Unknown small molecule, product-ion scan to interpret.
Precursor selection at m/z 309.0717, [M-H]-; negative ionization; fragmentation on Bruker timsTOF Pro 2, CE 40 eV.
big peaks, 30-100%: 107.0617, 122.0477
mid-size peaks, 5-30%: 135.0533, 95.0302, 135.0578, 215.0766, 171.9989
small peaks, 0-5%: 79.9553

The [M-H]- assignment implies a neutral mass of 309.0717 + 1.0073 = 310.0790 Da.
Elemental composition C14H15FN2O3S (+0.8 ppm, RDBE 8), picked from 67 formulas within 10 ppm.
With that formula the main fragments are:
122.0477 C6H6N2O-, loss of C8H8FO2S
107.0617 C6H7N2-, loss of C8H7FO3S
95.0302 C6H4F-, loss of C8H10N2O3S
Observed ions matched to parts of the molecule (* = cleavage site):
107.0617 *Nc1nc(C)ccc1*
95.0302 *c1cccc(F)c1
The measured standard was 1-(3-fluorophenyl)-N-(3-methoxy-6-methylpyridin-2-yl)methanesulfonamide (C14H15FN2O3S), SMILES c1c(F)cccc1CS(=O)(=O)Nc1nc(C)ccc1OC.
